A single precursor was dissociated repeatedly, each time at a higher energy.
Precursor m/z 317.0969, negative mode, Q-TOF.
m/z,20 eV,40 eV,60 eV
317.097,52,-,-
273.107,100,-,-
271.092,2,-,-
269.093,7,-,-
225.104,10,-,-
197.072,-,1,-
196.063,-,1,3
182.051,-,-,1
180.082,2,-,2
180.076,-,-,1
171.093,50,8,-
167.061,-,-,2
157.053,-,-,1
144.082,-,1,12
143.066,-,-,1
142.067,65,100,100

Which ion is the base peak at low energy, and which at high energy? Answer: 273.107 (C15H17N2OS-) and 142.067 (C10H8N-), respectively.
Question: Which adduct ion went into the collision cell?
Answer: [M-H]-
Question: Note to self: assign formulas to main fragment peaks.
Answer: 273.107 C15H17N2OS-, 225.104 C14H13N2O-, 171.093 C11H11N2-, 144.082 C10H10N-, 142.067 C10H8N-
Question: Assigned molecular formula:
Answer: C16H18N2O3S
Question: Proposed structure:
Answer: CSCCC(NC(=O)c1cc(C)nc2ccccc12)C(=O)O
